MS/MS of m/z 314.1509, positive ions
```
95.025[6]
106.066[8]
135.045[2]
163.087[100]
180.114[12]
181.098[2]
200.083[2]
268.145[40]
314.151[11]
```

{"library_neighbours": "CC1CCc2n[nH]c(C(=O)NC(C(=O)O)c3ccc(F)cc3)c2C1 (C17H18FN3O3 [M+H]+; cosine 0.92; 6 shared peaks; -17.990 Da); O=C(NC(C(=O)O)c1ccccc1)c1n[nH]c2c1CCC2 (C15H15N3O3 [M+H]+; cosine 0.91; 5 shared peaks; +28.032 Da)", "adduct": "[M+H]+", "formula": "C17H19N3O3", "smiles": "O=C(NC(C(=O)O)c1ccccc1)c1ccn(C2CCCC2)n1", "instrument": "Bruker timsTOF Pro 2", "collision_energy": "20 eV", "ccs": "177.3"}
